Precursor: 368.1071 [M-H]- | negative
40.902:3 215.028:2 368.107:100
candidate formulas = C11H15N9O6 (-0.4 ppm), C19H19N3O3S (-0.9 ppm), C20H12FN7 (+1.5 ppm), C12H21F5NO4P (+4.2 ppm); 51 CHNOPSFCl formulas within 5 ppm
formula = C19H19N3O3S
smiles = CC(=O)N1CCC(C(=O)Nc2nc(-c3cc4ccccc4o3)cs2)CC1
instrument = Orbitrap ID-X
collision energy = 20% (normalized)
